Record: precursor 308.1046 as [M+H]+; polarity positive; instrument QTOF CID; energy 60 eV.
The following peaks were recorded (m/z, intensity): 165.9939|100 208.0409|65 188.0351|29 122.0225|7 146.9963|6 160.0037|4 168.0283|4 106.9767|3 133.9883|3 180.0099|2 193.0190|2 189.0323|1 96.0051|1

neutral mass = 307.0966
candidate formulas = C12H16F3N3OS (+2.3 ppm), C17H13F4N (-3.5 ppm), C14H15ClFN5 (-8.7 ppm); 47 CHNOPSFCl formulas within 10 ppm
formula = C12H16F3N3OS
fragments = 208.0409 C8H9F3NS+; 168.0283 C8H7FNS+; 165.9939 C5H3F3NS+
smiles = CC(N)C(=O)N1CCCC(c2nc(C(F)(F)F)cs2)C1
name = 2-amino-1-{3-[4-(trifluoromethyl)-1,3-thiazol-2-yl]piperidin-1-yl}propan-1-one
